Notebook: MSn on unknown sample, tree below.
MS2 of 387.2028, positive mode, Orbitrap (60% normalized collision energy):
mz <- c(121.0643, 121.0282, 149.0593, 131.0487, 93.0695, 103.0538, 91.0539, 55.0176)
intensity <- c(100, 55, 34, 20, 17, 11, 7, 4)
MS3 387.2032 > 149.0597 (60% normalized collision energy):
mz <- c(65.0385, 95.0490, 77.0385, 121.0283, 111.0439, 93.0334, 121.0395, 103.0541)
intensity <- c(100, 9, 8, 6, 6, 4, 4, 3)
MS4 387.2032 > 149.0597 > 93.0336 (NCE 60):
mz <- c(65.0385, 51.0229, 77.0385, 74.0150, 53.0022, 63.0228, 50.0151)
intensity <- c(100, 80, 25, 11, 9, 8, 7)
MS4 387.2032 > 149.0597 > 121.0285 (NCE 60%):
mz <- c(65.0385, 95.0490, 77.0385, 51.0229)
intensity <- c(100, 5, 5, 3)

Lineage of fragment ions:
C20H27N4O4+ -(C11H18N4O2)-> C9H9O2+ -(C3H4O)-> C6H5O+
C20H27N4O4+ -(C11H18N4O2)-> C9H9O2+ -(C2H4)-> C7H5O2+
Precursor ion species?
[M+H]+
Give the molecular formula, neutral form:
C20H26N4O4
Write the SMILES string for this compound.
C(COC)n1cc(NC(=O)C2CCCN2C(=O)c2ccccc2OCC)cn1
